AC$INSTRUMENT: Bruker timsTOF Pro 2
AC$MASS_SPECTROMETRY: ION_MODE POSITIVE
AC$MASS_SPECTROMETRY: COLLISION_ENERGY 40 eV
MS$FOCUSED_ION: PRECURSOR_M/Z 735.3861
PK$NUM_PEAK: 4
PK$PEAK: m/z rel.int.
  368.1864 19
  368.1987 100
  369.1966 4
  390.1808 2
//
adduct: [2M+H]+
formula: C21H25N3O3
precursor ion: C42H51N6O6+
